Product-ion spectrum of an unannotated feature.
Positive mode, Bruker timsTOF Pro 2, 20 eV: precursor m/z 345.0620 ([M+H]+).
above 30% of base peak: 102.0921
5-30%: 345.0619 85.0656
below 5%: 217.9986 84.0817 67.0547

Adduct [M+H]+ -> M = 345.0620 - 1.0073 = 344.0547 Da
The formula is C14H18BrFN2O2 (+3.4 ppm, RDBE 6).
MS2 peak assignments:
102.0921 C5H12NO+, loss of C9H7BrFNO
85.0656 C5H9O+, loss of C9H10BrFN2O
Rough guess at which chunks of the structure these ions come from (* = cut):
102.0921 *NC1CCCOC1
85.0656 *C1CCCOC1
Conclusion: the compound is O=C(NCCc1cc(Br)ccc1F)NC1CCCOC1, formula C14H18BrFN2O2.
